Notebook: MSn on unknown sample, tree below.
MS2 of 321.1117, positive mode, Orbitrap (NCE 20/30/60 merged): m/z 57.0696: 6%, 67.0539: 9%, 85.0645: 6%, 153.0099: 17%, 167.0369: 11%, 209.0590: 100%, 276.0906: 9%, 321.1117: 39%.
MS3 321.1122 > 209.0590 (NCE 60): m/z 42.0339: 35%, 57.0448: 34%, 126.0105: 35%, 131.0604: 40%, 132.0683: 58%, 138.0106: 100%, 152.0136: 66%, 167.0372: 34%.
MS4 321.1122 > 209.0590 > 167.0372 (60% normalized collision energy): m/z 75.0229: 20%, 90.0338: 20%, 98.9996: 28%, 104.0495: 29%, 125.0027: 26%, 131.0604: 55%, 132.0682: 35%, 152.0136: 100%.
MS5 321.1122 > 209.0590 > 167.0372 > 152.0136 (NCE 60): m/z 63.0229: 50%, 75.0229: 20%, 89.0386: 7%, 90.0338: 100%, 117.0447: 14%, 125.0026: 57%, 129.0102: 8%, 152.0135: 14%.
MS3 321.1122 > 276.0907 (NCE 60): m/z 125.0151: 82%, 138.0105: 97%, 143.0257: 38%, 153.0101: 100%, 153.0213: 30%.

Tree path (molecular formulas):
C15H18ClN4O2+ -(C6H8O2)-> C9H10ClN4+ -(CH2N2)-> C8H8ClN2+ -(CH3)-> C7H5ClN2+
C15H18ClN4O2+ -(CH3NO)-> C14H15ClN3O+
adduct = [M+H]+
formula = C15H17ClN4O2
smiles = N(C(=O)C1CCOCC1)c1nc(-c2ccccc2Cl)nn1C
name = N-[3-(2-chlorophenyl)-1-methyl-1H-1,2,4-triazol-5-yl]oxane-4-carboxamide
